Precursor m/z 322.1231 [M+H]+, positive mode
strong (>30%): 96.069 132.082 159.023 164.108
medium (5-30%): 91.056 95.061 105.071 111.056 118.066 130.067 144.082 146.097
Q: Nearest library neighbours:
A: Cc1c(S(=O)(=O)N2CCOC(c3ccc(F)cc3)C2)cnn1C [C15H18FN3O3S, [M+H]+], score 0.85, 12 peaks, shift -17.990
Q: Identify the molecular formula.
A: C15H19N3O3S
Q: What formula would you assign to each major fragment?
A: 164.108 C10H14NO+; 144.082 C10H10N+; 132.082 C9H10N+; 105.071 C8H9+; 96.069 C5H8N2+
Q: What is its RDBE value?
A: 8
Q: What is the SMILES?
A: Cc1n[nH]c(C)c1S(=O)(=O)N1CCOC(c2ccccc2)C1
Q: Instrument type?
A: Bruker timsTOF Pro 2
Q: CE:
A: 40 eV
Q: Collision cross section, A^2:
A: 177.8
